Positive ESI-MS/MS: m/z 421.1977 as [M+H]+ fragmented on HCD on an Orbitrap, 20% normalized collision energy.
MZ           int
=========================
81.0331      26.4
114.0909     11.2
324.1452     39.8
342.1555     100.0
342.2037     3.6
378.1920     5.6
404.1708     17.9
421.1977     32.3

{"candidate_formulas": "C17H25ClN10O (+0.7 ppm), C22H24N6O3 (-1.3 ppm), C17H35F2O5PS (-1.6 ppm), C18H35ClF2O4S (-2.0 ppm), C15H35ClFN4O2PS (+3.2 ppm); 76 CHNOPSFCl formulas within 5 ppm", "formula": "C22H24N6O3", "smiles": "C(NC(=O)c1c(N)n(CCN2CCOCC2)c2nc3ccccc3nc12)c1ccco1"}
